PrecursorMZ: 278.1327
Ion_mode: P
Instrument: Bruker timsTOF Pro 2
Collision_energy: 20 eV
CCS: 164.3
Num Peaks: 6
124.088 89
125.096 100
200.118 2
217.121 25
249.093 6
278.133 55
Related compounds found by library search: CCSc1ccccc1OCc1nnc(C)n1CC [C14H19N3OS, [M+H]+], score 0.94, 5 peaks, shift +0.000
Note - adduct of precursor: [M+H]+
Neutral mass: 277.1249
MolecularFormula: C14H19N3OS
Functional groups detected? thioether, benzene ring
What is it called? 3-ethyl-5-{[2-(ethylsulfanyl)phenoxy]methyl}-4-methyl-4H-1,2,4-triazole
Structure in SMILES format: CCSc1ccccc1OCc1nnc(CC)n1C
